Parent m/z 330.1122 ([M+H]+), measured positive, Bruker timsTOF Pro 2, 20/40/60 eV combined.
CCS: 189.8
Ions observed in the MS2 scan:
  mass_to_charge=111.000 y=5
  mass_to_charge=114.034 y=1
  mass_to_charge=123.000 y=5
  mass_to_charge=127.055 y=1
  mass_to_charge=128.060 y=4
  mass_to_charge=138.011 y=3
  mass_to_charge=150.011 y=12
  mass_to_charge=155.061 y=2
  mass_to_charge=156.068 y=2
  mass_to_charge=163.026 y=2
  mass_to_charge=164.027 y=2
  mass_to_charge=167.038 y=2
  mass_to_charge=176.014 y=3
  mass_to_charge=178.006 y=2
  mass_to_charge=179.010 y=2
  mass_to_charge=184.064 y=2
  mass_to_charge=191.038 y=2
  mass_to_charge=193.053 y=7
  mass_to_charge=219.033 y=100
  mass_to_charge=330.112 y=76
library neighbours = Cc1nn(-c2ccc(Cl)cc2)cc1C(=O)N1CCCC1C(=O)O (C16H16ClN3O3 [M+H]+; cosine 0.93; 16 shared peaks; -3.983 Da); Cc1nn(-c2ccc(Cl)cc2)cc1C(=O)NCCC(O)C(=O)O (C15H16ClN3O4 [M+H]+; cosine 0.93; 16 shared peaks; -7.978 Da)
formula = C16H16ClN5O
precursor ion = C16H17ClN5O+
smiles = c1cc(Cl)ccc1-n1cc(C(=O)Nc2cnn(CC)c2)c(C)n1
name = 1-(4-chlorophenyl)-N-(1-ethyl-1H-pyrazol-4-yl)-3-methyl-1H-pyrazole-4-carboxamide
